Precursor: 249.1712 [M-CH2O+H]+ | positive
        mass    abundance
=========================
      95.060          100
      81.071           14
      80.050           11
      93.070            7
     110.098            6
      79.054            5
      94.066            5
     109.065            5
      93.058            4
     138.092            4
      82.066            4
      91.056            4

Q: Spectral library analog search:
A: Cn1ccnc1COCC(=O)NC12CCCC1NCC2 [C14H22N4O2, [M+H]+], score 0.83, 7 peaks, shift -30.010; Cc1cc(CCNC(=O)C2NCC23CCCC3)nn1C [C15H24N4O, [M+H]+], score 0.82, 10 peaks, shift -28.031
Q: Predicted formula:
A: C14H22N4O2
Q: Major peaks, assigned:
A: 110.098 C7H12N+; 109.065 C7H9O+; 95.060 C5H7N2+; 94.066 C6H8N+; 80.050 C5H6N+
Q: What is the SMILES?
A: Cc1n[nH]cc1CN1CCN(C(=O)C2CCCO2)CC1
Q: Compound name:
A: 1-[(3-methyl-1H-pyrazol-4-yl)methyl]-4-(oxolane-2-carbonyl)piperazine
Q: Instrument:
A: Bruker timsTOF Pro 2
Q: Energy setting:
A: 40 eV
Q: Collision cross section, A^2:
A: 120.6
